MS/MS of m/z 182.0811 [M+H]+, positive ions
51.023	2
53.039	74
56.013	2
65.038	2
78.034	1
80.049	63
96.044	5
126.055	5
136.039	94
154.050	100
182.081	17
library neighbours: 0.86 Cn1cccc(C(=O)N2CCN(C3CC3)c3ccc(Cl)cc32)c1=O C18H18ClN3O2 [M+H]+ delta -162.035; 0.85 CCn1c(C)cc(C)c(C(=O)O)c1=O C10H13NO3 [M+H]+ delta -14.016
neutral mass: 181.0739
candidate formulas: C9H11NO3 (-0.4 ppm), C7H13F2NS (+0.8 ppm), C4H12ClN5O (+4.3 ppm)
formula: C9H11NO3
fragments: 154.050 C7H8NO3+, 136.039 C7H6NO2+, 126.055 C6H8NO2+, 96.044 C5H6NO+, 80.049 C5H6N+
neutral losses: C2H4 (ethylene) to 154.050, C2H6O (ethanol) to 136.039
groups: carboxylic acid; pyridine
smiles: CCOc1nccc(C)c1C(=O)O
name: 2-ethoxy-4-methylpyridine-3-carboxylic acid
instrument: Orbitrap ID-X, MSn scans merged into one pseudo-MS2
collision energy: NCE 15/20/30/40/60 merged
